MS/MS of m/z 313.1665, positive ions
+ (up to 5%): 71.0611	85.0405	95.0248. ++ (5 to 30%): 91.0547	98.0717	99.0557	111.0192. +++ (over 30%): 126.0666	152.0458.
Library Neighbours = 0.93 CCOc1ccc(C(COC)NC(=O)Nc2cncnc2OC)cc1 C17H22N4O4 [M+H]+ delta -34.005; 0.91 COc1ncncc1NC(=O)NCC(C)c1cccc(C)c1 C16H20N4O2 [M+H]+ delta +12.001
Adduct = [M+H]+
Formula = C17H20N4O2
Groups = methoxy, urea, benzene ring, pyrimidine
Smiles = COc1ncncc1NC(=O)NC(Cc1ccccc1)C1CC1
Instrument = Bruker timsTOF Pro 2
Collision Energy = 40 eV
Ccs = 176.5
